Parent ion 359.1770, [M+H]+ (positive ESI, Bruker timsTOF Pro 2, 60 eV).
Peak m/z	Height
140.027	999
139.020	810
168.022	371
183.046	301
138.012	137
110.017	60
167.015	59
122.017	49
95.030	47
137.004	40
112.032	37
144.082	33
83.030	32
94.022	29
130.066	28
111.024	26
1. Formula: C20H23FN2O3
2. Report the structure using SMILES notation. COc1ccc(F)c(C(=O)NCC2Cc3ccccc3N(C)C2)c1OC
3. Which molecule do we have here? 6-fluoro-2,3-dimethoxy-N-[(1-methyl-1,2,3,4-tetrahydroquinolin-3-yl)methyl]benzamide
